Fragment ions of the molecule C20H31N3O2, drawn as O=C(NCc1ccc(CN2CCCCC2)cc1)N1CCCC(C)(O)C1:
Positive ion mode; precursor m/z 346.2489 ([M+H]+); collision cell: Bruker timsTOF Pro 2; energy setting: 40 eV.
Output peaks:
m/z,Rel. Int.,assignment
98.0968,1.000,C6H12N+
96.0814,0.443,C6H10N+
91.0548,0.269,C7H7+
152.0948,0.144,C8H12N2O+
124.0762,0.142,C7H10NO+
243.1499,0.093,C15H19N2O+
261.1607,0.070,C15H21N2O2+
146.0605,0.066,C9H8NO+
151.0871,0.062,C8H11N2O+
231.1497,0.054,C14H19N2O+
116.1072,0.043,C6H14NO+
142.0865,0.042,C7H12NO2+
105.0705,0.023,C8H9+
120.0810,0.022,C8H10N+
137.0714,0.021,C7H9N2O+
96.0449,0.020,C5H6NO+
CCS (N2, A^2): 176.1
